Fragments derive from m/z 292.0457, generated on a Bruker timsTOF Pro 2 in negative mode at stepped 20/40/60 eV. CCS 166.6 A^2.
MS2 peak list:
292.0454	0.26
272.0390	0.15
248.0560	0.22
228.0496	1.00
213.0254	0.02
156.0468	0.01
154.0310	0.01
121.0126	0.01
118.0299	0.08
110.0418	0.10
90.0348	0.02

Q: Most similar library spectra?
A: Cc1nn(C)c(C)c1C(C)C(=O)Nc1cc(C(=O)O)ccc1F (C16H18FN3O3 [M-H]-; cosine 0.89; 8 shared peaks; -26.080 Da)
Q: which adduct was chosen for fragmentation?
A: [M-H]-
Q: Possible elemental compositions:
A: C14H12FNO3S (+2.7 ppm), C10H11N7S2 (+4.2 ppm), C11H10F3NO5 (+6.4 ppm), C6H11ClF3N5O3 (+9.3 ppm); 50 CHNOPSFCl formulas within 10 ppm
Q: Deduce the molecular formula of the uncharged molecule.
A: C14H12FNO3S
Q: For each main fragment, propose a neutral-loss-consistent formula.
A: 272.0390 C14H10NO3S-; 248.0560 C13H11FNOS-; 118.0299 C7H4NO-; 110.0418 C6H5FN-
Q: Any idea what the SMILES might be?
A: CC(C(=O)Nc1cc(C(=O)O)ccc1F)c1ccsc1
